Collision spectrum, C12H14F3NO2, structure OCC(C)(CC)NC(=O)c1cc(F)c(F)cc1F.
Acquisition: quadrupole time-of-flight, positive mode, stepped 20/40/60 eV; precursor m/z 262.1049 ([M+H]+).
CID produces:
                 mz  Relative intensity                 Ion
             81.014                 102
            131.011                 344             C6H2F3+
            159.006                 921            C7H2F3O+
            176.032                1000           C7H5F3NO+
